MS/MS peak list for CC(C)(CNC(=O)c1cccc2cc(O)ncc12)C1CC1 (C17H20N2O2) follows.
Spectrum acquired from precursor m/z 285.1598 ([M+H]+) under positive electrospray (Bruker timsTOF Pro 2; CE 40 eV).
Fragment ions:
HIGH, above 30% of base peak: 145.053 [C9H7NO+]; 174.056 [C10H8NO2+]
MID, 5-30%: 156.045 [C10H6NO+]; 171.056 [C10H7N2O+]; 172.040 [C10H6NO2+]; 183.056 [C11H7N2O+]; 201.066 [C11H9N2O2+]; 285.160 [C17H21N2O2+]
Collision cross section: 174.9
